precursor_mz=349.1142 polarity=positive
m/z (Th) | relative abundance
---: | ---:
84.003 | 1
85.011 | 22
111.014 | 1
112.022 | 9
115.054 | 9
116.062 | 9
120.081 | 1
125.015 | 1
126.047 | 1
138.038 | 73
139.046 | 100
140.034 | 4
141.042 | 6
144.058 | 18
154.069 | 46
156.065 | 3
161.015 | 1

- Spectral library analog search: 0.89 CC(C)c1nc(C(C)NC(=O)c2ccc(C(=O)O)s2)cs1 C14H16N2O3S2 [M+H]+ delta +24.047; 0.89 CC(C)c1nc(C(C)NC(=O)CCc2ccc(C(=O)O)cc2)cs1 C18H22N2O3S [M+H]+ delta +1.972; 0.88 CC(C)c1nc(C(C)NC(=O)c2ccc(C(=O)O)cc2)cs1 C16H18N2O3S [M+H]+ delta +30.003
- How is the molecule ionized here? [M+H]+
- Deduce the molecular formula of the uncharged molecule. C18H21ClN2OS
- Assigned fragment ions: 154.069 C8H12NS+; 139.046 C7H9NS+; 138.038 C7H8NS+
- Moieties: amide; benzene ring; thiazole; aryl chloride
- SMILES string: CC(C)c1nc(C(C)NC(=O)C2CC2c2cccc(Cl)c2)cs1
- Molecule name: 2-(3-chlorophenyl)-N-{1-[2-(propan-2-yl)-1,3-thiazol-4-yl]ethyl}cyclopropane-1-carboxamide
- Instrument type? Bruker timsTOF Pro 2
- CE: 60 eV
- Collision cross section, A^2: 189.1
